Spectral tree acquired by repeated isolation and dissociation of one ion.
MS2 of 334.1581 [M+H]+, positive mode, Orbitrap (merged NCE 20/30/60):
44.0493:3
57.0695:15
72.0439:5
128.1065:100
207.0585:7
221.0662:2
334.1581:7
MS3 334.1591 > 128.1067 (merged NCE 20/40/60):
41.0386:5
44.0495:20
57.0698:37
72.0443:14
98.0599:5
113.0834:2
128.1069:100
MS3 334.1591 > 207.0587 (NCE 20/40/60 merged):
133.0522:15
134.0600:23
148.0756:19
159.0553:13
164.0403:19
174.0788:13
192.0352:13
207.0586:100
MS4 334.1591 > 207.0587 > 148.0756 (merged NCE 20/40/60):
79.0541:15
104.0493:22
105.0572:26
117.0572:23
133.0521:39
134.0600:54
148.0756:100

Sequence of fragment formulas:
C17H24N3O2S+ -(C10H10N2OS)-> C7H14NO+
C17H24N3O2S+ -(C7H13NO)-> C10H11N2OS+ -(CHNS)-> C9H10NO+
FORMULA	C17H23N3O2S
SMILES	COc1ccc(-c2cnc(SCCNC(=O)C(C)(C)C)[nH]2)cc1
